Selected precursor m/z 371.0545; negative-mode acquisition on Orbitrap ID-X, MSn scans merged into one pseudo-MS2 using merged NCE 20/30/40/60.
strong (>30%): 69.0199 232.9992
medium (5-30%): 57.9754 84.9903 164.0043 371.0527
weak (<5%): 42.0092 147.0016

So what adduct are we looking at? [M-H]-. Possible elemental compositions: C13H11F3N6O2S (+0.4 ppm), C10H18ClFN6O2S2 (+3.4 ppm), C11H16F3N4O3PS (-4.0 ppm); 87 CHNOPSFCl formulas within 5 ppm. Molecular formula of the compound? C13H11F3N6O2S. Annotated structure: O=C(CCCn1cnnn1)Nc1nc2ccc(OC(F)(F)F)cc2s1.
